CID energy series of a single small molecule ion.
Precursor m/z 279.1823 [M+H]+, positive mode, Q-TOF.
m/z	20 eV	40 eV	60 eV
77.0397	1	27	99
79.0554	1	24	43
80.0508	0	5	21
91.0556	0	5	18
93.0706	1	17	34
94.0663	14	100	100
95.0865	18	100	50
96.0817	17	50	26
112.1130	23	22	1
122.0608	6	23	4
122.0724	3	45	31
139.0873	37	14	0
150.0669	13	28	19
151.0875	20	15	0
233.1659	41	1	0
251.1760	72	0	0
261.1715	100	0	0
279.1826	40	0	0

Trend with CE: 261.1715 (C14H21N4O+) dominant early, 94.0663 (C6H8N+) dominant late.
Q: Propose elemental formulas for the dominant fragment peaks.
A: 261.1715 C14H21N4O+, 150.0669 C7H8N3O+, 122.0724 C6H8N3+, 122.0608 C7H8NO+, 112.1130 C7H14N+, 96.0817 C6H10N+, 95.0865 C7H11+, 94.0663 C6H8N+
Q: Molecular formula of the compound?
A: C14H22N4O2
Q: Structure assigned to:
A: N-[(2-hydroxycyclohexyl)methyl]-4,5,6,7-tetrahydro-1H-1,2,3-benzotriazole-5-carboxamide
Q: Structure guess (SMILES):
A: O=C(NCC1CCCCC1O)C1CCc2[nH]nnc2C1
